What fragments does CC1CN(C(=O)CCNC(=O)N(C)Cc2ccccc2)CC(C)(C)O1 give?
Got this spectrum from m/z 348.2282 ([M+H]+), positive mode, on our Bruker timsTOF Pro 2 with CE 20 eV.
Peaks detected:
strong (>30%): 122.097 219.113 227.140
medium (5-30%): 91.055 348.229
weak (<5%): 130.123
